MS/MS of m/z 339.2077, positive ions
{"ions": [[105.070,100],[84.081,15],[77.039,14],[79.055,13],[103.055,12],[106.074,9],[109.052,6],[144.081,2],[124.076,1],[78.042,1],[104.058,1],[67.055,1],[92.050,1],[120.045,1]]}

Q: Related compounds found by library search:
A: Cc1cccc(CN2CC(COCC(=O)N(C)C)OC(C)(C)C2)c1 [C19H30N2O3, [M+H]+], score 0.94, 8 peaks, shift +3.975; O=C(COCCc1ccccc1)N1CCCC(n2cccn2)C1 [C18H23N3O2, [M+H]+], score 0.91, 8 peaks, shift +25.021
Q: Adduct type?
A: [M+H]+
Q: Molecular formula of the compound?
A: C21H26N2O2
Q: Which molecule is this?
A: 1-{4-[(2-methoxyphenyl)amino]piperidin-1-yl}-2-phenylpropan-1-one
Q: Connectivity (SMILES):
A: COc1ccccc1NC1CCN(C(=O)C(C)c2ccccc2)CC1
Q: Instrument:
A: Bruker timsTOF Pro 2
Q: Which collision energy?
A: 60 eV
Q: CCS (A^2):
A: 175.2
